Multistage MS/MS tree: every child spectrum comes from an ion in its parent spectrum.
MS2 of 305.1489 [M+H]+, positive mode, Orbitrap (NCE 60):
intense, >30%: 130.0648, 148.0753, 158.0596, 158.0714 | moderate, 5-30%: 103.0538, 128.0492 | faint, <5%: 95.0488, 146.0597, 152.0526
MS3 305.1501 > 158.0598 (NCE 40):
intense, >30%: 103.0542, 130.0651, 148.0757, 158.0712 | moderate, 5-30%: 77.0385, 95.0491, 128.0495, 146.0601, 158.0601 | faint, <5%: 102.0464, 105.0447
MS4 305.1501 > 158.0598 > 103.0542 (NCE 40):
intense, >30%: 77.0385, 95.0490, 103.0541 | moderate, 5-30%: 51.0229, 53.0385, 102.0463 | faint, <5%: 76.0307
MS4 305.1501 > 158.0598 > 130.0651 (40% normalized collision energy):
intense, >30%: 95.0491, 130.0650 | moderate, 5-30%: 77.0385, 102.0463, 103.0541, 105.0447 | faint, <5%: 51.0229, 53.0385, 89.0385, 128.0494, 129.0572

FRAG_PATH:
C16H21N2O4+ -(C6H13NO3)-> C10H8NO+ -(C2HNO)-> C8H7+
C16H21N2O4+ -(C6H13NO3)-> C10H8NO+ -(CO)-> C9H8N+
Q: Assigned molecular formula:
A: C16H20N2O4
Q: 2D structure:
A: COCC(C)(CC(=O)O)NC(=O)c1cccc2c1ccn2C
